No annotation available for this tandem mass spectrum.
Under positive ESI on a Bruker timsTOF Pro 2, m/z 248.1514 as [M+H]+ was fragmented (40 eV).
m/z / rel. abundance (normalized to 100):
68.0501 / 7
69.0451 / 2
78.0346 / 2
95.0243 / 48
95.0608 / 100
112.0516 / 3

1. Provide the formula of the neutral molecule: C12H17N5O
2. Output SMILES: c1(C(C)NC(=O)c2ccnn2C(C)C)cn[nH]c1
